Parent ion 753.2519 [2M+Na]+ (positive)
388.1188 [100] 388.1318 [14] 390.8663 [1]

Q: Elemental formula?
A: C19H19N5OS
Q: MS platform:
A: Bruker timsTOF Pro 2
Q: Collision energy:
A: 60 eV
Q: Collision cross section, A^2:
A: 274.2
